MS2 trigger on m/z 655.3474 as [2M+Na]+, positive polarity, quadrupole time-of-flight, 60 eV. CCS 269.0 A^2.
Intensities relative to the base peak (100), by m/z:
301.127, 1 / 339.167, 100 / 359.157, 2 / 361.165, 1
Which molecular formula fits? C18H24N2O3
